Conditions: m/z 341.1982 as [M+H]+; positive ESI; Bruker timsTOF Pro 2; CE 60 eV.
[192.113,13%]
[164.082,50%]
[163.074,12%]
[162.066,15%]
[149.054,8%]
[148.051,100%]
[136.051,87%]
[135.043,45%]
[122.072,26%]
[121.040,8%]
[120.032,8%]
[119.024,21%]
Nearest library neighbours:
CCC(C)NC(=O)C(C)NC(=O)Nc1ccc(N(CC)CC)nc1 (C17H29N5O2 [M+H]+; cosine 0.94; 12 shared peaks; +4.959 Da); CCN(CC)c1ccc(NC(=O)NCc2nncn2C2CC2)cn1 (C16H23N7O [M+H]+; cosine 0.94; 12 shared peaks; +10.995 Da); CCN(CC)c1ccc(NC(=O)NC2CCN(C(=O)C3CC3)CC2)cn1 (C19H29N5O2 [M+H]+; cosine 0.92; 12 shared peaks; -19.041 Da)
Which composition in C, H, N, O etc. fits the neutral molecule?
C19H24N4O2
Seeing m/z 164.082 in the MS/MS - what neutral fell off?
C11H15NO
SMILES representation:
CCN(CC)c1ccc(NC(=O)NC2c3ccccc3CC2O)cn1
